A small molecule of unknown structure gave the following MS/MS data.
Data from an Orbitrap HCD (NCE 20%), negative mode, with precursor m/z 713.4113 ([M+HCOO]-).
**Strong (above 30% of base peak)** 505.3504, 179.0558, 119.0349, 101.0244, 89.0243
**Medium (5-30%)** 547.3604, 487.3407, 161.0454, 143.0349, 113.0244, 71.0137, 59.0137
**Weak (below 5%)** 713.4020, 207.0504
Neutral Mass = 668.4136
Precursor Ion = C37H61O13-
Fragments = 179.0558 C6H11O6-; 161.0454 C6H9O5-; 119.0349 C4H7O4-; 113.0244 C5H5O3-; 101.0244 C4H5O3-; 89.0243 C3H5O3-; 71.0137 C3H3O2-; 59.0137 C2H3O2-
Diagnostic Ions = 113.0244 = hexuronic-acid or hexose ring fragment, 59.0137 = acetate or sugar cross-ring ion
Formula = C36H60O11
Rdbe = 7
Class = Terpene glycosides
Groups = ester; alcohol; glycoside; steroid-type tetracycle
Smiles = CC(CCC(O)C(C)(C)O)C1CCC2(C)C3CCC4C(C)(C(=O)OC5OC(CO)C(O)C(O)C5O)C(O)CC(O)C45CC35CCC12C
